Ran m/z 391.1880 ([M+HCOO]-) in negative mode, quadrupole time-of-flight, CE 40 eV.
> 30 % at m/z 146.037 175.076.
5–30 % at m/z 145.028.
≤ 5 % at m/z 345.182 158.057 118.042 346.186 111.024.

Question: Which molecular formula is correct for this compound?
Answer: C19H26N2O4
Question: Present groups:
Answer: amide, tertiary amine, benzene ring, morpholine
Question: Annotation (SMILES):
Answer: c1cc2c(cc1OCC)C=C(C(=O)NCC(C)N1CCOCC1)CO2
